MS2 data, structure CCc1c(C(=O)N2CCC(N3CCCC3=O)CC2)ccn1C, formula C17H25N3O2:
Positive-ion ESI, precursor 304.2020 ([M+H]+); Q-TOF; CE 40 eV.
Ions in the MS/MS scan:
strong (>30%): 136.076 [C8H10NO+]
medium (5-30%): 121.053 [C7H7NO+] 108.082 [C7H10N+] 93.058 [C6H7N+]
